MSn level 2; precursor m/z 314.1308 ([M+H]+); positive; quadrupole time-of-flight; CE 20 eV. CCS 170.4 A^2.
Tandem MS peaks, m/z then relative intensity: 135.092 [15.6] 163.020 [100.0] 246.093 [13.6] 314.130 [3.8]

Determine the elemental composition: C17H16FN3O2
Which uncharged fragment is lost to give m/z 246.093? C3H4N2
Structure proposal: O=C(c1ccc(F)c2occc12)N1CCCCC1c1cn[nH]c1
Substance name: 1-(7-fluoro-1-benzofuran-4-carbonyl)-2-(1H-pyrazol-4-yl)piperidine
